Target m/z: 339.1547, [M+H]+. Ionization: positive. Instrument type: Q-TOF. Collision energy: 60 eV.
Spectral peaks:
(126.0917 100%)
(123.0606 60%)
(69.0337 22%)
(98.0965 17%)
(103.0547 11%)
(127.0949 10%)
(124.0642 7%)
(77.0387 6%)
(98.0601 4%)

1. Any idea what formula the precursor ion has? C17H24FN2O2S+
2. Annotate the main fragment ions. 126.0917 C7H12NO+; 123.0606 C8H8F+; 103.0547 C8H7+; 98.0965 C6H12N+; 69.0337 C4H5O+
3. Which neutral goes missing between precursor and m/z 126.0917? C10H12FNOS
4. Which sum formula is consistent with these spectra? C17H23FN2O2S
5. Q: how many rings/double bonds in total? 7
6. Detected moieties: amide, lactam, thioether, benzene ring, aryl fluoride
7. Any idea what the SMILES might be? CCC(C(=O)NCc1ccc(F)cc1CSC)N1CCCC1=O
